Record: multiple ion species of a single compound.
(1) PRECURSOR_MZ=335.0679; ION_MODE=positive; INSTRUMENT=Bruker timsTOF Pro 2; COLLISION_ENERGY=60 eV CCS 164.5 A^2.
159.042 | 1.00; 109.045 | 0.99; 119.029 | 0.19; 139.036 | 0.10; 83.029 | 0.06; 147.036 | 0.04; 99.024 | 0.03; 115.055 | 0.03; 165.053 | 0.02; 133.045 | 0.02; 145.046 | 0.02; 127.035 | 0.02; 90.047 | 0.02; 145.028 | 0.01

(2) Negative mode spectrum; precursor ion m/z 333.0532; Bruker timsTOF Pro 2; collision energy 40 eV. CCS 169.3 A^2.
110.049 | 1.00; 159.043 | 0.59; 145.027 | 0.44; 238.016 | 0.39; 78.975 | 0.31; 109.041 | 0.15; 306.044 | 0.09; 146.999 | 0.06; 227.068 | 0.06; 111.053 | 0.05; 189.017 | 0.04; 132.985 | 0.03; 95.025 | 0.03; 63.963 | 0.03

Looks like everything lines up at 334.0606 from 335.0679 as [M+H]+; 334.0605 from 333.0532 as [M-H]- neutral.
Question: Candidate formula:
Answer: C13H13F3N2O3S
Question: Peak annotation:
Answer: from the [M-H]- precursor, 238.016 C8H7F3NO2S-; 159.043 C8H6F3-; 145.027 C7H4F3-; 109.041 C5H5N2O-
Question: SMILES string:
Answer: Cc1noc(NS(=O)(=O)Cc2cccc(C(F)(F)F)c2)c1C
Question: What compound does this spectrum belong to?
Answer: N-(3,4-dimethyl-1,2-oxazol-5-yl)-1-[3-(trifluoromethyl)phenyl]methanesulfonamide
